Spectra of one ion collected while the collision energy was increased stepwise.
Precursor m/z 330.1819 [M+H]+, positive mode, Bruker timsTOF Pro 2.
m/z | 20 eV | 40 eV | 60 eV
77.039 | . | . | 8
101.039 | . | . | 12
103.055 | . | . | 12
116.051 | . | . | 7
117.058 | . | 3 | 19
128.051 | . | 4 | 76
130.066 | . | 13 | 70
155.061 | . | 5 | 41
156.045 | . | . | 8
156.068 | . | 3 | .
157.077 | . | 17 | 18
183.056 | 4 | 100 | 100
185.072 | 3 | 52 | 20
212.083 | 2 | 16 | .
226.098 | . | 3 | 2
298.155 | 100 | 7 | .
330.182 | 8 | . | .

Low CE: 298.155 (C17H20N3O2+) most intense. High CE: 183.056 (C11H7N2O+) most intense.
- Molecular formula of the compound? C18H23N3O3
- Structure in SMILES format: n1(-c2ccccc2)ncc(C(=O)N2CC(C)(OCC)C2)c1COC
